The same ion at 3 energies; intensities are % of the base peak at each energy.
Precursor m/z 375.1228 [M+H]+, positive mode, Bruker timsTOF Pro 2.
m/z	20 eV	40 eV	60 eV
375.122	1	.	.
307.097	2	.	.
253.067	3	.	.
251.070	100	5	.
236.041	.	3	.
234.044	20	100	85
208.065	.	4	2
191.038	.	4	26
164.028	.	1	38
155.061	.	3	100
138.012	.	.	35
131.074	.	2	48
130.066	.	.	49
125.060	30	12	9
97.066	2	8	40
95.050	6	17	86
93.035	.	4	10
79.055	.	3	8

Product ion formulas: 234.044 C11H9ClN3O+; 191.038 C10H8ClN2+; 125.060 C7H9O2+; 97.066 C6H9O+; 95.050 C6H7O+; 93.035 C6H5O+
Molecular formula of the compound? C18H19ClN4O3
SMILES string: COCC(NC(=O)Nc1nn(-c2ccccc2Cl)cc1C)c1ccco1
